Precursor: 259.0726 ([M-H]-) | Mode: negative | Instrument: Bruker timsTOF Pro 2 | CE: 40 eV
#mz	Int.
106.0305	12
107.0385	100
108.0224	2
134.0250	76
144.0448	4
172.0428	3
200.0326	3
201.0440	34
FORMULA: C13H12N2O4
SMILES: C(N)(=O)COc1ccc(NC(=O)c2ccoc2)cc1
